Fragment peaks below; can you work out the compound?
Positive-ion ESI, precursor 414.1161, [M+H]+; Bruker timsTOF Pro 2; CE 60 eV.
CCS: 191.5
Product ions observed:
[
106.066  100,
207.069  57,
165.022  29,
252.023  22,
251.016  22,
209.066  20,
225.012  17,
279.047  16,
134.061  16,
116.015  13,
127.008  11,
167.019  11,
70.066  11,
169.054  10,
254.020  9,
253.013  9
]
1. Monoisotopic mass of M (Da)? 413.1077
2. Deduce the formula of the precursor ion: C20H21ClN5OS+
3. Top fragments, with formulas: 279.047 C12H12ClN4S+, 251.016 C10H8ClN4S+, 169.054 C6H9N4S+, 134.061 C8H8NO+, 106.066 C7H8N+, 70.066 C4H8N+
4. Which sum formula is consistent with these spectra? C20H20ClN5OS
5. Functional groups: amide; aniline nitrogen; thioether; benzene ring; pyrrolidine; aryl chloride
6. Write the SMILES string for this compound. C1CCN(c2nnc(SCc3ccc(C(N)=O)cc3)n2-c2cccc(Cl)c2)C1
